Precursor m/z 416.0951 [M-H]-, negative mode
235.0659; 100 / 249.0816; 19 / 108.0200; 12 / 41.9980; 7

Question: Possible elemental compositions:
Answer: C19H20ClN5O2S (-0.6 ppm), C17H16FN7O3S (+1.1 ppm), C11H22Cl2FN9OS (-1.3 ppm), C17H24NO7PS (+3.0 ppm), C16H26ClF2NO3S2 (+3.1 ppm); 102 CHNOPSFCl formulas within 5 ppm
Question: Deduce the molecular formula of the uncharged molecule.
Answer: C19H20ClN5O2S
Question: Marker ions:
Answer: 41.9980 = cyanate
Question: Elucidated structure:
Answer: Cc1ccc(Cl)cc1NC(=O)Cn1cnc2nc(N3CCCCC3)sc2c1=O
Question: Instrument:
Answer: Orbitrap ID-X
Question: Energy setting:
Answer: NCE 60%
